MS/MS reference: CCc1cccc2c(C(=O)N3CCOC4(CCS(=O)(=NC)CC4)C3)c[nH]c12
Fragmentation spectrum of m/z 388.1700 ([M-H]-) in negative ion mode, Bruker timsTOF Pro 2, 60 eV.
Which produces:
309.162	96
269.128	53
172.076	76
171.067	64
157.052	59
144.082	999
143.074	152
129.058	295
CCS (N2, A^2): 196.7
